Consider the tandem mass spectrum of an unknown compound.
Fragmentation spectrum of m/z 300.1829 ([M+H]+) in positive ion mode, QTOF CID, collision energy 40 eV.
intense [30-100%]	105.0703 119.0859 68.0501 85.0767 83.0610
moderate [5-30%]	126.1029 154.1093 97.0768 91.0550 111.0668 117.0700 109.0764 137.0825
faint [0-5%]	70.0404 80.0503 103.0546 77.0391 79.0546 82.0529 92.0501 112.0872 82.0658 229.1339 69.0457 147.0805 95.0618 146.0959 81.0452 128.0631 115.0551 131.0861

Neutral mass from [M+H]+: 300.1829 - 1.0073 = 299.1756 Da.
Neutral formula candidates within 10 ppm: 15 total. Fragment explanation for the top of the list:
C13H22FN5O2 -0.4 ppm, 81%
C14H26N3O2P -2.1 ppm, 77%
C16H21N5O +3.4 ppm, 81%
C13H25N5OS -7.9 ppm, 80%
Tie-break: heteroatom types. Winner C16H21N5O (+3.4 ppm, RDBE 9); runner-up C13H22FN5O2 needs more element kinds.
Fragments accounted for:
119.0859 C9H11+, loss of C7H11N5O
105.0703 C8H9+, loss of C8H13N5O
85.0767 C4H9N2+, loss of C12H13N3O
83.0610 C4H7N2+, loss of C12H15N3O
68.0501 C4H6N+, loss of C12H16N4O
Which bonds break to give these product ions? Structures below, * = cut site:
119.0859 *CCc1ccccc1C
105.0703 *Cc1ccccc1C
85.0767 *NC1CNCC1*
83.0610 *NC1CNCC1*
Taken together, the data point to 3-(2-methylphenyl)-N-[(3R,4S)-4-(1H-1,2,3-triazol-1-yl)pyrrolidin-3-yl]propanamide (C16H21N5O; Cc1ccccc1CCC(=O)NC1CNCC1n1ccnn1).
Stereochemistry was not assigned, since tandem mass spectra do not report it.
